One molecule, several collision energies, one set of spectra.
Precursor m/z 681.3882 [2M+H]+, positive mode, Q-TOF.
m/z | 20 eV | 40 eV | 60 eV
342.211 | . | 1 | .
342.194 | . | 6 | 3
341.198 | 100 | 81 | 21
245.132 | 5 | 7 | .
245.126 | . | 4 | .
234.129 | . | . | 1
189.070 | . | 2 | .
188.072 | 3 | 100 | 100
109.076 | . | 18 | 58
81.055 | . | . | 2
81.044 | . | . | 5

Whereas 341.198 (C19H25N4O2+) is the most intense fragment under gentle conditions, 188.072 (C11H10NO2+) prevails under harsh ones.
1. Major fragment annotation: 341.198 C19H25N4O2+, 188.072 C11H10NO2+, 109.076 C6H9N2+
2. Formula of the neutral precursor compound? C19H24N4O2
3. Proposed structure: CCN(Cc1cnn(CC)c1)C(=O)c1ccc2c(c1)C(C)(C)C(=O)N2
